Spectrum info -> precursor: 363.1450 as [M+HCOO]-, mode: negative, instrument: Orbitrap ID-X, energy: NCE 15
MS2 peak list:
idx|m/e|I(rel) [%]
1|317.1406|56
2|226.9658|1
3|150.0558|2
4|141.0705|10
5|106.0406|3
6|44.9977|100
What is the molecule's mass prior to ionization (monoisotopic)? 318.1481
Annotated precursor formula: C20H19N4O3-
Major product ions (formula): 317.1406 C19H17N4O-, 141.0705 C11H9-
Which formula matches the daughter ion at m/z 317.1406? C19H17N4O-
Losses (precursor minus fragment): CH2O2 (formic acid from the adduct) to 317.1406
Q: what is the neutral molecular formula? C19H18N4O
From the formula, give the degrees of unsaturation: 13
Does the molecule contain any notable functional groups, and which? amide; benzene ring; imidazole; pyrazole
Annotation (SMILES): O=C(Cc1cccc2ccccc12)NCCn1ccn2nccc12
